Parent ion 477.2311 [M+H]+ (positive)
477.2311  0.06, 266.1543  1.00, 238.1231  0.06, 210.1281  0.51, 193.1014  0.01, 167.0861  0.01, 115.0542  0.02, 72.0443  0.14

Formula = C29H33ClN2O2
Fragments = 266.1543 C18H20NO+, 210.1281 C15H16N+, 72.0443 C3H6NO+
Class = Diphenylmethanes
Smiles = CN(C)C(=O)C(CCN1CCC(O)(c2ccc(Cl)cc2)CC1)(c1ccccc1)c1ccccc1
Name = loperamide
Instrument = Orbitrap ID-X
Collision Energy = stepped or merged NCE 20/30/60
